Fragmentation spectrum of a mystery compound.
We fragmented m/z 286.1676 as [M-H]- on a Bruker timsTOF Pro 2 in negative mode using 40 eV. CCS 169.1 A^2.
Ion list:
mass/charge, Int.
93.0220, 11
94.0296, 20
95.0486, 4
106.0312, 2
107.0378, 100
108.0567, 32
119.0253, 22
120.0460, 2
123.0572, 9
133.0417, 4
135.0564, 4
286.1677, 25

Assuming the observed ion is [M-H]-, M is 286.1676 + 1.0073 = 287.1749 Da.
Got 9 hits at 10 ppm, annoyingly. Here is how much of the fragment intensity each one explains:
C15H21N5O +0.9 ppm, 100%
C12H22FN5O2 -3.1 ppm, 90%
C13H26N3O2P -4.8 ppm, 90%
The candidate C15H21N5O wins on explained fragment intensity; error +0.9 ppm, RDBE 8.
Here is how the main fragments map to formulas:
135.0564 C7H7N2O-, loss of C8H13N3
133.0417 C7H5N2O-, loss of C8H15N3
123.0572 C6H7N2O-, loss of C9H13N3
119.0253 C6H3N2O-, loss of C9H17N3
108.0567 C5H6N3-, loss of C10H14N2O
107.0378 C4H3N4-, loss of C11H17NO
94.0296 C5H4NO-, loss of C10H16N4
Explained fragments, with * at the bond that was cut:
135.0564 *N(*)Cc1cc(OC)ccn1
133.0417 *N(*)Cc1cc(OC)ccn1
108.0567 *CC(*)c1n[nH]c(C)n1
94.0296 *Oc1ccnc(*)c1
Hit: 4-methoxy-2-{[2-(5-methyl-1H-1,2,4-triazol-3-yl)piperidin-1-yl]methyl}pyridine, C15H21N5O, O(C)c1ccnc(CN2CCCCC2c2n[nH]c(C)n2)c1
